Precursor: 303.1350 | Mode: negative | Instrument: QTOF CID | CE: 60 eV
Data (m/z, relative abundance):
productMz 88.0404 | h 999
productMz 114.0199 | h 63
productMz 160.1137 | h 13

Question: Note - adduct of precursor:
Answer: [M-H]-
Question: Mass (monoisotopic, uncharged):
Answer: 304.1423
Question: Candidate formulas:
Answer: C16H20N2O4 (-0.1 ppm), C15H23F2O2P (+6.3 ppm), C8H21FN4O7 (+9.4 ppm); 30 CHNOPSFCl formulas within 10 ppm
Question: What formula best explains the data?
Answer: C16H20N2O4
Question: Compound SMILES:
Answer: Cc1ccc(N2CCC(C(=O)NC(C)C(=O)O)C2=O)cc1C
